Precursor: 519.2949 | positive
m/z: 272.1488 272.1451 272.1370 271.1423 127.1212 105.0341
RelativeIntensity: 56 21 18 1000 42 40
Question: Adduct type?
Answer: [2M+Na]+
Question: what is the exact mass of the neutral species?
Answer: 248.1525
Question: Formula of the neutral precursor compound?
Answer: C14H20N2O2
Question: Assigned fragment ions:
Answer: 271.1423 C14H20N2NaO2+, 127.1212 C7H15N2+, 105.0341 C7H5O+
Question: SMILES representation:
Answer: CC(Cc1ccc(O)cc1)NC(=O)N1CCCC1
Question: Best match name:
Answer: N-[1-(4-hydroxyphenyl)propan-2-yl]pyrrolidine-1-carboxamide
Question: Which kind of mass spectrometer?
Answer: Bruker timsTOF Pro 2
Question: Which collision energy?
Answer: stepped 20/40/60 eV
Question: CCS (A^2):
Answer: 221.3
